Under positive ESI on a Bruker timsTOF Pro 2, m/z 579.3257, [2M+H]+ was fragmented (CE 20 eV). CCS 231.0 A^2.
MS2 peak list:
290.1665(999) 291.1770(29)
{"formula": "C16H20FN3O", "fragments": "290.1665 C16H21FN3O+"}
